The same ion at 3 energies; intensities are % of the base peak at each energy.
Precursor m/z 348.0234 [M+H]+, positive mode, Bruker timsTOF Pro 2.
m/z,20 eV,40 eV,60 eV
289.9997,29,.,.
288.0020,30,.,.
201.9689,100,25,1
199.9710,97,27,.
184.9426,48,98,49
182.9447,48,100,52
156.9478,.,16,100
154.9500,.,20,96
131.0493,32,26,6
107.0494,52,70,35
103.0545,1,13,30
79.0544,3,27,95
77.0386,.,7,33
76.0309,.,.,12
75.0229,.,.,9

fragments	288.0020 C14H11BrNO+, 199.9710 C7H7BrNO+, 182.9447 C7H4BrO+, 154.9500 C6H4Br+, 131.0493 C9H7O+, 107.0494 C7H7O+, 103.0545 C8H7+, 79.0544 C6H7+
formula	C16H14BrNO3
smiles	O=C(O)CC(NC(=O)c1ccccc1Br)c1ccccc1
